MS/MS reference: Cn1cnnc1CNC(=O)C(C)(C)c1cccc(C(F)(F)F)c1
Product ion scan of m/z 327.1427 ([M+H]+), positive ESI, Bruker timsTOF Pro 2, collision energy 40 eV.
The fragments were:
SHORT, up to 5%: m/z 196.094
MEDIUM, 5 to 30%: m/z 224.089 96.056 169.083 161.006 230.110
TALL, over 30%: m/z 159.043 187.074 167.067 84.056 113.083
